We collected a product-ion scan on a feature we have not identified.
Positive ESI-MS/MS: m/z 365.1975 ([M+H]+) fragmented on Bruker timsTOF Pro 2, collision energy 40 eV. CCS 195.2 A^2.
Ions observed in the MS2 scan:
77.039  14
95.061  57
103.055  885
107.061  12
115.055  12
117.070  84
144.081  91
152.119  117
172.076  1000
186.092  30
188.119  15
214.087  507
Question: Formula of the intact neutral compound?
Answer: C21H24N4O2
Question: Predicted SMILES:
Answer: Cc1nc(CCC(=O)Nc2cc(CN(C)C)ccn2)oc1-c1ccccc1
